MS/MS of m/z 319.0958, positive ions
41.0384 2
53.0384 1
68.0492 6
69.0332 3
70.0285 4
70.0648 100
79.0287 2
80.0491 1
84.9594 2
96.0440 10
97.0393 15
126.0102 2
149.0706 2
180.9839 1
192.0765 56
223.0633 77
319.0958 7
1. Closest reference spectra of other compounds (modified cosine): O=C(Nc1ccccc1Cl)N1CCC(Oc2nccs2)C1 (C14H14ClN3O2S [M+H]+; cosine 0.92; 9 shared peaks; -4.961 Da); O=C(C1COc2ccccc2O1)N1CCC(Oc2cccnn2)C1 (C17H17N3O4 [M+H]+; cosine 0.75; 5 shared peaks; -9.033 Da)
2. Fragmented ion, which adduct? [M+H]+
3. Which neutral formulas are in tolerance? C15H15ClN4O2 (+0.5 ppm), C14H15N4O3P (+1.1 ppm), C13H14N6O2S (-4.3 ppm); 34 CHNOPSFCl formulas within 5 ppm
4. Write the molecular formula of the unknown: C15H15ClN4O2
5. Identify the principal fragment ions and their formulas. 223.0633 C11H12ClN2O+; 192.0765 C9H10N3O2+; 97.0393 C4H5N2O+; 96.0440 C5H6NO+; 70.0648 C4H8N+
6. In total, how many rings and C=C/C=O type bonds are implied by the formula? 10
7. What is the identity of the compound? N-(4-chlorophenyl)-3-(pyrimidin-4-yloxy)pyrrolidine-1-carboxamide
8. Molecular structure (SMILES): O=C(Nc1ccc(Cl)cc1)N1CCC(Oc2ccncn2)C1
9. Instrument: Orbitrap ID-X
10. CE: merged NCE 15/20/60
